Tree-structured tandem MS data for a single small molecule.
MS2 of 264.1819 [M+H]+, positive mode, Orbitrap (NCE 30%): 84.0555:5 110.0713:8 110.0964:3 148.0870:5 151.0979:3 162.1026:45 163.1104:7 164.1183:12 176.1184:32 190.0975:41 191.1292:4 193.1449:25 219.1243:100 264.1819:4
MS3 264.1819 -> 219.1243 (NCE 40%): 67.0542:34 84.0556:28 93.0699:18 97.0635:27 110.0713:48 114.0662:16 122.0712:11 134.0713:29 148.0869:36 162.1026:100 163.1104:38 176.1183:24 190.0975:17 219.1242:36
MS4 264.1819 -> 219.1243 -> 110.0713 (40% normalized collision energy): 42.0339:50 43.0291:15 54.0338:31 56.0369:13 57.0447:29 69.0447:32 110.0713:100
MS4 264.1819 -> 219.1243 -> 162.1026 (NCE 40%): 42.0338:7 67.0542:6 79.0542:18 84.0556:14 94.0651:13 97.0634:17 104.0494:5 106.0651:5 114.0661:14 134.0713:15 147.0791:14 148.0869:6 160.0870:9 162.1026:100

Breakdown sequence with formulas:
C13H22N5O+ -(C2H7N)-> C11H15N4O+ -(C6H7NO)-> C5H8N3+
C13H22N5O+ -(C2H7N)-> C11H15N4O+ -(C2H3NO)-> C9H12N3+
Q: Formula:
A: C13H21N5O
Q: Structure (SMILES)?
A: CCNC(=O)N1CC(c2n[nH]c(C)n2)C(C2CC2)C1
